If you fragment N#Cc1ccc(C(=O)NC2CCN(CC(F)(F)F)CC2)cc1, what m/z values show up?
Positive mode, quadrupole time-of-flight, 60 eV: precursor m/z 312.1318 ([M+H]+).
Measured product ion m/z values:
Large (30-100%) at m/z 102.035	110.022	130.034.
Medium (5-30%) at m/z 75.024	82.066	83.011	92.032	112.038	138.053	166.084.
Small (0-5%) at m/z 76.019	120.045	124.038.
